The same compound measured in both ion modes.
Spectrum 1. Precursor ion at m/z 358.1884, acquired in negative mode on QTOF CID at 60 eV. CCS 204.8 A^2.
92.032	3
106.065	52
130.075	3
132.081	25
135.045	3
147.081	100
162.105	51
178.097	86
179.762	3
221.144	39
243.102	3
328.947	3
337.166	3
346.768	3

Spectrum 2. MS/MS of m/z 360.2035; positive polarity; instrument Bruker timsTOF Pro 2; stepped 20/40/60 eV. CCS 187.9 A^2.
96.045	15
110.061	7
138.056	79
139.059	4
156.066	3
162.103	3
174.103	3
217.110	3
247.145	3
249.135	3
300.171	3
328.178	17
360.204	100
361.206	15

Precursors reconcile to 359.1957 from 358.1884 as [M-H]-, 359.1962 from 360.2035 as [M+H]+.
Elemental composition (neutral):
C18H25N5O3
Note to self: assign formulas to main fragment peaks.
from the [M-H]- precursor, 178.097 C9H12N3O-; 162.105 C9H12N3-; 106.065 C7H8N-
Structure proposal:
CCc1nc(C(=O)N2CC(c3nc(COC)n[nH]3)C(C3CC3)C2)c(C)o1
